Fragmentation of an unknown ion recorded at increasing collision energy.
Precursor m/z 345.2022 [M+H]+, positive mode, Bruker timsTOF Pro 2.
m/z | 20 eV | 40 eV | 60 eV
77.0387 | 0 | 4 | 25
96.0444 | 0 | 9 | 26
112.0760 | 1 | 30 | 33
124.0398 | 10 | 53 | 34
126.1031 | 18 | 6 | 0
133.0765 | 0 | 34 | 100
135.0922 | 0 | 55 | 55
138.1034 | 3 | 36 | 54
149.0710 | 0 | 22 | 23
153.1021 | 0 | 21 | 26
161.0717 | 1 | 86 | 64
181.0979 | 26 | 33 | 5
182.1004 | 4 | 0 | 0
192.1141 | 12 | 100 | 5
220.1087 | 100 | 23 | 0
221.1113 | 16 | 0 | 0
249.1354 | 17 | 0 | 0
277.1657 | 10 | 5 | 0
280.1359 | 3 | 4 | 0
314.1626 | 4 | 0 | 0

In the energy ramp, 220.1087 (C11H14N3O2+) starts as the base peak and 133.0765 (C8H9N2+) ends as it.
Q: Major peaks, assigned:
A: 249.1354 C12H17N4O2+; 220.1087 C11H14N3O2+; 192.1141 C10H14N3O+; 181.0979 C9H13N2O2+; 161.0717 C9H9N2O+; 153.1021 C8H13N2O+; 149.0710 C8H9N2O+; 138.1034 C7H12N3+
Q: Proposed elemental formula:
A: C17H24N6O2
Q: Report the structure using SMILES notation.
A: Cc1c(C2C(C(=O)N(C)CCn3cccn3)CC(=O)N2C)cnn1C
